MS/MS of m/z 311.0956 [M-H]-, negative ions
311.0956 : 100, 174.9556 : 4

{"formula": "C18H17ClN2O", "instrument": "Orbitrap ID-X", "collision_energy": "NCE 20%"}
